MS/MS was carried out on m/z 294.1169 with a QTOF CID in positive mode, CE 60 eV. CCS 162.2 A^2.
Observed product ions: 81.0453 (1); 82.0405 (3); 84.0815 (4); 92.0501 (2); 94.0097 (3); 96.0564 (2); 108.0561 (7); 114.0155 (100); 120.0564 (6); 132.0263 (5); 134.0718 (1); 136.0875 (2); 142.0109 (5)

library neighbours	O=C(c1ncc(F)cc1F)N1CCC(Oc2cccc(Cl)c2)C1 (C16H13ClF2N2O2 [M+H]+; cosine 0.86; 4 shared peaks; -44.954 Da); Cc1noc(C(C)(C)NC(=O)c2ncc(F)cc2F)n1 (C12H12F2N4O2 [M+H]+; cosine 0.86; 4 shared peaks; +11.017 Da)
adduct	[M+H]+
formula	C13H13F2N5O
fragments	142.0109 C6H2F2NO+, 114.0155 C5H2F2N+, 108.0561 C5H6N3+, 84.0815 C5H10N+
diagnostic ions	84.0815 = tetrahydropyridinium (piperidine type)
rdbe	9
groups	amide; pyridine; piperidine; aryl fluoride
smiles	O=C(c1ncc(F)cc1F)N1CCCCC1c1nc[nH]n1
name	3,5-difluoro-2-[2-(1H-1,2,4-triazol-3-yl)piperidine-1-carbonyl]pyridine
